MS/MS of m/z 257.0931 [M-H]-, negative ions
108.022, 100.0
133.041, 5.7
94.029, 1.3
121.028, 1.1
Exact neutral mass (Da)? 258.1004. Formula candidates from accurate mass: C14H14N2O3 (-0.3 ppm), C9H15ClN6O (+3.1 ppm), C14H17ClF2 (+6.6 ppm), C7H19FN4OS2 (+7.5 ppm), C7H19N2O6P (+8.9 ppm); 24 CHNOPSFCl formulas within 10 ppm. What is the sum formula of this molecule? C14H14N2O3. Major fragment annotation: 133.041 C7H5N2O-; 108.022 C6H4O2-. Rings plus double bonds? 9. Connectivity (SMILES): C(Oc1ccc(OC)cc1)C(=O)Nc1cccnc1. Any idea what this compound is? 2-(4-methoxyphenoxy)-N-(pyridin-3-yl)acetamide. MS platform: Bruker timsTOF Pro 2. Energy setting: 60 eV. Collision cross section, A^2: 163.4.
